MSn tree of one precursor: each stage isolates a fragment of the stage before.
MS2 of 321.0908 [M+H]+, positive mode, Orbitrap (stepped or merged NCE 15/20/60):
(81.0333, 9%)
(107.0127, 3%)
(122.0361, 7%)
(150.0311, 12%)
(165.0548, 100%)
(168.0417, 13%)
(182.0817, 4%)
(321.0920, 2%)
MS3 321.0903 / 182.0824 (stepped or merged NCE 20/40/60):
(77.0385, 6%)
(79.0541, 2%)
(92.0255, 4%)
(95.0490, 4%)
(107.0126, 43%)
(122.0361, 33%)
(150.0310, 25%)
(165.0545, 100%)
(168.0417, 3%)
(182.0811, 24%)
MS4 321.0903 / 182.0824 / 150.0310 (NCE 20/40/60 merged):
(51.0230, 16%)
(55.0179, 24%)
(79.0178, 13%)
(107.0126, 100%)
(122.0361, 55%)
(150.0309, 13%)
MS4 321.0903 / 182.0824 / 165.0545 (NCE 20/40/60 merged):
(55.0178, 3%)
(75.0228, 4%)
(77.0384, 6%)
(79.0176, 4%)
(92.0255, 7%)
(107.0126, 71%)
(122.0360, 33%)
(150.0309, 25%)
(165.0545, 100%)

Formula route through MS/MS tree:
C15H17N2O4S+, minus C6H5NOS gives C9H12NO3+, minus CH6N gives C8H6O3+
C15H17N2O4S+, minus C6H5NOS gives C9H12NO3+, minus H3N gives C9H9O3+
Formula: C15H16N2O4S
Smiles: c1cc(OC)c(C(=O)NC(=S)NCc2ccco2)c(OC)c1
